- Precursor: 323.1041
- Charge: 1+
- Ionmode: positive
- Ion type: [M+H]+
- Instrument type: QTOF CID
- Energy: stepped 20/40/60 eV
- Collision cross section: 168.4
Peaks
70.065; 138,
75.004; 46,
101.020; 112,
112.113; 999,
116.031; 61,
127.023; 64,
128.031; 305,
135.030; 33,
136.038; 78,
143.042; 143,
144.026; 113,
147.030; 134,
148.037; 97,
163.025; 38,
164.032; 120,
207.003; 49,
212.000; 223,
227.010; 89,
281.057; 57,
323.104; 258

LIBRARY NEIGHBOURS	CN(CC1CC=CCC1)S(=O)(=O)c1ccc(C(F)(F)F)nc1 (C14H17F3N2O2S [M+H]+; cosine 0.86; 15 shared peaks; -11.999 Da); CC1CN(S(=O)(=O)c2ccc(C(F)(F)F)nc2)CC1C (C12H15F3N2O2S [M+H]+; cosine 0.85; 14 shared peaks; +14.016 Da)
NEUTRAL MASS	322.0963
CANDIDATE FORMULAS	C13H17F3N2O2S (+1.7 ppm), C15H18N2O4S (-5.9 ppm), C15H16ClFN4O (-8.8 ppm); 70 CHNOPSFCl formulas within 10 ppm
FORMULA	C13H17F3N2O2S
PRECURSOR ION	C13H18F3N2O2S+
FRAGMENTS	212.000 C6H5F3NO2S+, 112.113 C7H14N+, 70.065 C4H8N+
GROUPS	sulfonamide; pyridine; trifluoromethyl
SMILES	CC(C)N(C1CCC1)S(=O)(=O)c1ccc(C(F)(F)F)nc1
